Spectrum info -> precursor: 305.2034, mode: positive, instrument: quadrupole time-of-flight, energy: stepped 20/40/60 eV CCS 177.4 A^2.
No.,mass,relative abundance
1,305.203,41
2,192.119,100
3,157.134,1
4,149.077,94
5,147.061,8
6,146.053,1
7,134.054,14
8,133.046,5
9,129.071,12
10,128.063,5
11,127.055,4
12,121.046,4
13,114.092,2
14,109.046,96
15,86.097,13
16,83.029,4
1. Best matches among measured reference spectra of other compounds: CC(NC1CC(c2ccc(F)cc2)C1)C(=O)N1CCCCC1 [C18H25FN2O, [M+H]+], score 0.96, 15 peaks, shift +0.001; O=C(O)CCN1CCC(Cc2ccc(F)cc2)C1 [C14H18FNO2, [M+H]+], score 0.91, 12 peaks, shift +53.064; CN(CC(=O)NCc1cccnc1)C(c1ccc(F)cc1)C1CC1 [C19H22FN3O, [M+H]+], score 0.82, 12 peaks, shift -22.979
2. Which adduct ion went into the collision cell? [M+H]+
3. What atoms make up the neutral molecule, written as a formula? C18H25FN2O
4. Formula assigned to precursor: C18H26FN2O+
5. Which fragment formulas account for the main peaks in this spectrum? 192.119 C12H15FN+, 149.077 C10H10F+, 109.046 C7H6F+
6. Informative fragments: 109.046 = fluorobenzyl
7. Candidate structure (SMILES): CC(NC1CC(c2ccccc2F)C1)C(=O)N1CCCCC1
